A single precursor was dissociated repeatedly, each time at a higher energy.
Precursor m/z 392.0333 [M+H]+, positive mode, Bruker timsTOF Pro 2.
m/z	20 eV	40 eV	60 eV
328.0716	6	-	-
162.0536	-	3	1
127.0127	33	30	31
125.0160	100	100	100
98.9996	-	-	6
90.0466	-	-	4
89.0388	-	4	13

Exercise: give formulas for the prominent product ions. 89.0388 C7H5+
Chemical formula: C16H13ClF3NO3S
Output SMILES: O=C(CS(=O)(=O)Cc1ccc(Cl)cc1)Nc1cccc(C(F)(F)F)c1
